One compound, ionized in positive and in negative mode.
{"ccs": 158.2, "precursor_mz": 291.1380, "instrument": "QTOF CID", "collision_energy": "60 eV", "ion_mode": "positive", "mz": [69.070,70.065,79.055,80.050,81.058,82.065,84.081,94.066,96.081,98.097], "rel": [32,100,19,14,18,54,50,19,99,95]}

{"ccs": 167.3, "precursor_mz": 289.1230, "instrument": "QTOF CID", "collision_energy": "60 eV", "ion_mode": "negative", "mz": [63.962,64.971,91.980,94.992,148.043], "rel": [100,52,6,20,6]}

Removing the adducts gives 290.1307 from 291.1380 as [M+H]+, 290.1303 from 289.1230 as [M-H]-.
1. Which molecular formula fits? C12H22N2O4S
2. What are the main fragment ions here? from the [M+H]+ precursor, 98.097 C6H12N+; 96.081 C6H10N+; 84.081 C5H10N+; 82.065 C5H8N+; 70.065 C4H8N+
3. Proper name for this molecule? 3-methyl-1-[(2-methylpyrrolidin-1-yl)sulfonyl]piperidine-4-carboxylic acid
4. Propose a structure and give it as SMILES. CC1CN(S(=O)(=O)N2CCCC2C)CCC1C(=O)O
